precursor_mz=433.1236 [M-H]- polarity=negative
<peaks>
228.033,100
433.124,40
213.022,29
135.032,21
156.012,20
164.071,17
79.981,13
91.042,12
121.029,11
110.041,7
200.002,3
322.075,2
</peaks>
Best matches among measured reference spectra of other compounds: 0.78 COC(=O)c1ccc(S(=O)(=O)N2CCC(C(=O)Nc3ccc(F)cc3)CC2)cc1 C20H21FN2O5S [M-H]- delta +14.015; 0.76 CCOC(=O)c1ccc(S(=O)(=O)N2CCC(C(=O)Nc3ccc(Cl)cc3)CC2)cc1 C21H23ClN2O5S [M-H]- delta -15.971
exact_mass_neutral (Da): 434.1312
Candidate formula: C21H23FN2O5S
Detected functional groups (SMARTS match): ester, amide, sulfonamide, benzene ring, piperidine, aryl fluoride
Structure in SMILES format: CCOC(=O)c1cccc(S(=O)(=O)N2CCC(C(=O)Nc3ccc(F)cc3)CC2)c1
Instrument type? Orbitrap ID-X
Energy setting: merged NCE 20/30/60
